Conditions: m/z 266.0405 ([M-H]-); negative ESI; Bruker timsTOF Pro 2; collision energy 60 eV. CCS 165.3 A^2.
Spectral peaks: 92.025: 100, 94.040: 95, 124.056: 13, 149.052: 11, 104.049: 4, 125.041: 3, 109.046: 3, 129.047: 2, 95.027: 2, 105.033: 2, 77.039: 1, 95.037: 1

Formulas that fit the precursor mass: C11H10FN3O2S (0.0 ppm), C11H7F6N (-1.8 ppm), C6H11ClFN7S (+3.2 ppm), C12H11FNO3P (+6.4 ppm); 32 CHNOPSFCl formulas within 10 ppm. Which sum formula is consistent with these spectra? C11H10FN3O2S. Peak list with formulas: 94.040 C4H4N3-; 92.025 C4H2N3-. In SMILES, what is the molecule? c1(S(=O)(=O)Nc2ncccn2)ccc(C)c(F)c1.
